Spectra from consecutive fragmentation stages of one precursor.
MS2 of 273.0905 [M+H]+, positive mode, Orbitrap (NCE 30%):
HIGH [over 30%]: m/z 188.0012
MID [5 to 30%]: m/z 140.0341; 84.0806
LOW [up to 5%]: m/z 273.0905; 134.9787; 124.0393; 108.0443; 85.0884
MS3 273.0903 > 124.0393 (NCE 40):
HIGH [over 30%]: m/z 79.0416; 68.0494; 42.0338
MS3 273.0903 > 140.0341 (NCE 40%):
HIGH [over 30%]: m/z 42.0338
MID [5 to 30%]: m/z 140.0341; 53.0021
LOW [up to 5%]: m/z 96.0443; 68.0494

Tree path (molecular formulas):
C11H17N2O4S+ -(C5H11NO2S)-> C6H6NO2+
Formula	C11H16N2O4S
Smiles	Cn1cc(S(=O)(=O)N2CCCCC2)cc1C(=O)O
